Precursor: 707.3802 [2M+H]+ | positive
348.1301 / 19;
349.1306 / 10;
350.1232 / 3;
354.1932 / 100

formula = C19H23N5O2
fragments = 354.1932 C19H24N5O2+
instrument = Bruker timsTOF Pro 2
collision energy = 20 eV
ccs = 251.8
